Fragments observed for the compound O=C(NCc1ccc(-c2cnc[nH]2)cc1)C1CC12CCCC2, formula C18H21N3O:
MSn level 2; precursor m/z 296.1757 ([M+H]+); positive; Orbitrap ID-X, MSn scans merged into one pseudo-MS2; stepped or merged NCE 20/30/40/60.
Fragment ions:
above 30% of base peak:
130.065 157.076
5-30%:
51.023 91.054 95.049 103.054 145.076 158.084 296.176
below 5%:
77.038 105.045 115.054 118.065 142.053
